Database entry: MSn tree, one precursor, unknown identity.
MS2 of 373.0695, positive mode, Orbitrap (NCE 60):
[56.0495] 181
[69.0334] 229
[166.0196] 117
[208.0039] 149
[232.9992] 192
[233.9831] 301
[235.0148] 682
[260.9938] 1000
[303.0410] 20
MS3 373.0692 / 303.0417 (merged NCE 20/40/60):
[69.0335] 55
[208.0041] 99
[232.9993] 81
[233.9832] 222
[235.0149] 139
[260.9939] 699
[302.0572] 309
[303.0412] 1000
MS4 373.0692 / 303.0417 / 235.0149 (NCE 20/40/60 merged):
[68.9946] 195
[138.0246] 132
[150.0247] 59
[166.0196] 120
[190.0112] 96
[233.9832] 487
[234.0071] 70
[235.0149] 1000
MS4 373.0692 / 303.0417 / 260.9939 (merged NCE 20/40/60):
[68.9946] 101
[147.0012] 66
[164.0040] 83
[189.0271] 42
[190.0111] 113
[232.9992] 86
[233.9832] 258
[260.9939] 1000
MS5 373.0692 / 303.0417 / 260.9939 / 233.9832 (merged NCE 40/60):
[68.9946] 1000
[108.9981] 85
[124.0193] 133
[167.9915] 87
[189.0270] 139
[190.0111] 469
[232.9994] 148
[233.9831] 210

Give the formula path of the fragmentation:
C13H12F3N6O2S+, minus CH2N4 gives C12H10F3N2O2S+, minus C4H4O gives C8H6F3N2OS+
C13H12F3N6O2S+, minus CH2N4 gives C12H10F3N2O2S+, minus C3H6 gives C9H4F3N2O2S+, minus CHN gives C8H3F3NO2S+
By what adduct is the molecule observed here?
[M+H]+
Formula:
C13H11F3N6O2S
Structure, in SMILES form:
O=C(CCCn1cnnn1)Nc1nc2ccc(OC(F)(F)F)cc2s1
